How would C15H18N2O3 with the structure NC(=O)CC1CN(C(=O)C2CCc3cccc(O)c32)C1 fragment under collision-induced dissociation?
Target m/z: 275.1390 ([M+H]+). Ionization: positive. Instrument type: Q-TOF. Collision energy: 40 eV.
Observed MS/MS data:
mass/charge | 79.0542 | 98.0607 | 105.0707 | 115.0881 | 116.0720 | 133.0658
INTENSITY | 2.0 | 11.6 | 22.4 | 2.4 | 2.8 | 100.0
Ion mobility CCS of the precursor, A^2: 163.0
